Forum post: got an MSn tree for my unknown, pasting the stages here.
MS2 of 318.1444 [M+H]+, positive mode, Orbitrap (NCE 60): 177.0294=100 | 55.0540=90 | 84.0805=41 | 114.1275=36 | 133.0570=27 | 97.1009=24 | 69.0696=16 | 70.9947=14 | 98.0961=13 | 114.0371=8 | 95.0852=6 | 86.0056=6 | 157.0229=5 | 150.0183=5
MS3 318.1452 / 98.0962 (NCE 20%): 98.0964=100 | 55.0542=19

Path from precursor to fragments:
C14H22F2N3OS+, minus C8H10F2N2OS gives C6H12N+
FORMULA	C14H21F2N3OS
SMILES	C1(C)C(C)CCCN1C(=O)Cc1csc(NCC(F)F)n1
